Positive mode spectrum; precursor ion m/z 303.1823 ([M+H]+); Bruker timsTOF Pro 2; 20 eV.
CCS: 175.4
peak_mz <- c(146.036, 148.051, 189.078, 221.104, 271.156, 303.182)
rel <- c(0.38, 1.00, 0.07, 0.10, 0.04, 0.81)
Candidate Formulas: C9H22N10S (+0.2 ppm), C16H22N4O2 (+2.5 ppm), C11H23ClN8 (+5.3 ppm); 16 CHNOPSFCl formulas within 10 ppm
Formula: C16H22N4O2
Smiles: COCCN(C(=O)c1cnn2ccncc12)C1CCC(C)C1
